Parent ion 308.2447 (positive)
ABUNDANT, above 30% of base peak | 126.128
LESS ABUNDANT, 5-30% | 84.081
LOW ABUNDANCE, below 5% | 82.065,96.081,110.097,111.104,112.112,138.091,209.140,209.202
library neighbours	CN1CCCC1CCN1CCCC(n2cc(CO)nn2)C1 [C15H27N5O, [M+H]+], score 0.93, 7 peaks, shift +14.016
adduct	[M+H]+
formula	C16H29N5O
smiles	CC1CCN(CCN2CCCC(n3cc(CO)nn3)C2)CC1
instrument	Bruker timsTOF Pro 2
collision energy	40 eV
ccs	172.2
